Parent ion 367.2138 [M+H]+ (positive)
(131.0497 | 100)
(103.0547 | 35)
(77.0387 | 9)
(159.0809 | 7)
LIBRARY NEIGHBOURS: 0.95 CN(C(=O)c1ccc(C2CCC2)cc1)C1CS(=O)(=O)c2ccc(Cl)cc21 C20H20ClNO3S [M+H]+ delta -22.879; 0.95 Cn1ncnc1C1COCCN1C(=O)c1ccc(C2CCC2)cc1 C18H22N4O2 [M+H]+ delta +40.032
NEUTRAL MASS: 366.2056
CANDIDATE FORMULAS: C21H26N4O2 (+2.6 ppm), C17H34O6S (-3.0 ppm), C16H26F4N4O (+6.1 ppm), C20H30O6 (+6.2 ppm); 41 CHNOPSFCl formulas within 10 ppm
FORMULA: C21H26N4O2
FRAGMENTS: 159.0809 C11H11O+; 131.0497 C9H7O+; 103.0547 C8H7+; 77.0387 C6H5+
GROUPS: amide; methoxy; benzene ring; piperidine; pyrimidine
SMILES: COc1ccnc(NC2CCN(C(=O)c3ccc(C4CCC4)cc3)CC2)n1
INSTRUMENT: Bruker timsTOF Pro 2
COLLISION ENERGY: 60 eV
CCS: 195.2
